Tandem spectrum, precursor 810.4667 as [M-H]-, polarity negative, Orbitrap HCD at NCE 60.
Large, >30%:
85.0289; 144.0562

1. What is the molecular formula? C43H65N5O10
2. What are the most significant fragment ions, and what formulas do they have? 144.0562 C8H6N3-; 85.0289 C4H5O2-
3. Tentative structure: CCC1OC(=O)C(C)C(=O)C(C)C(OC2OC(C)CC(N(C)C)C2O)C(C)(OC)CC(C)C(=O)C(C)C2N(CCCCn3cnc(-c4cccnc4)c3)C(=O)OC12C
4. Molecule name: Telithromycin
